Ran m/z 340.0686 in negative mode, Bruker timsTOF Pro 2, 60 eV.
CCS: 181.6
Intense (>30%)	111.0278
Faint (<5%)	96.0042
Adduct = [M-H]-
Formula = C15H19NO4S2
Smiles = CCOc1ccc(NS(=O)(=O)c2ccc(CC)s2)cc1CO
Name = N-[4-ethoxy-3-(hydroxymethyl)phenyl]-5-ethylthiophene-2-sulfonamide
